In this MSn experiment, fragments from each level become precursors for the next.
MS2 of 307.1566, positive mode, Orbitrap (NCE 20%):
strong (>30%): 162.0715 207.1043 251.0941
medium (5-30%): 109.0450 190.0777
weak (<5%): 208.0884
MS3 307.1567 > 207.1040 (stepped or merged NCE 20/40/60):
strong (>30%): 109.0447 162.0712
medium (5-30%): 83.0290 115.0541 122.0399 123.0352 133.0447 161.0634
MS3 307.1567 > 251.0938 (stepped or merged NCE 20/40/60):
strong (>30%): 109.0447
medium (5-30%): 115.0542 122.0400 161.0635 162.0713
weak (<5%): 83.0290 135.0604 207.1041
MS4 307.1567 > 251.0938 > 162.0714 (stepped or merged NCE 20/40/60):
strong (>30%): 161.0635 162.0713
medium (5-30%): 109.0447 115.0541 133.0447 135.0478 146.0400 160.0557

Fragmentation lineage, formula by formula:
C15H20FN4O2+ -(C5H8O2)-> C10H12FN4+
C15H20FN4O2+ -(C4H8)-> C11H12FN4O2+
- Adduct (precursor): [M+H]+
- Molecular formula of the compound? C15H19FN4O2
- Compound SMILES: n1nc(CNC(=O)OC(C)(C)C)cn1Cc1ccccc1F
